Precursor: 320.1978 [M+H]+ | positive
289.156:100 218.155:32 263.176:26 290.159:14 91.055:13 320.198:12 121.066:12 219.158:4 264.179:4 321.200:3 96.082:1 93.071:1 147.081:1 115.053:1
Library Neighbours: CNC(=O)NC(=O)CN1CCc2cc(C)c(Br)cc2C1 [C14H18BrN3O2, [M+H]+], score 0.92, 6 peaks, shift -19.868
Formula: C17H25N3O3
Fragments: 289.156 C16H21N2O3+, 263.176 C15H23N2O2+, 218.155 C14H20NO+, 121.066 C8H9O+, 91.055 C7H7+
Groups: amide; imide; methoxy; tertiary amine; urea; benzene ring; piperidine
Smiles: CNC(=O)NC(=O)CN1CCCC(Cc2ccccc2OC)C1
Instrument: Bruker timsTOF Pro 2
Collision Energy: stepped 20/40/60 eV
Ccs: 178.6
